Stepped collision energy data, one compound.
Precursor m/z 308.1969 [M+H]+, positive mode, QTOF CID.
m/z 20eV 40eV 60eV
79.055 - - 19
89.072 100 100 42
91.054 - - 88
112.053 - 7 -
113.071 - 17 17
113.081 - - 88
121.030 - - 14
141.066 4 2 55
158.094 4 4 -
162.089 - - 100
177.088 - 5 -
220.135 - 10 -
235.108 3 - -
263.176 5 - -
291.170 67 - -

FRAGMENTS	291.170 C16H23N2O3+, 113.071 C5H9N2O+, 91.054 C7H7+, 89.072 C3H9N2O+
FORMULA	C16H25N3O3
NAME	2-({[2-(2-tert-butylphenoxy)ethyl]carbamoyl}(methyl)amino)acetamide
SMILES	c1(OCCNC(=O)N(C)CC(N)=O)ccccc1C(C)(C)C
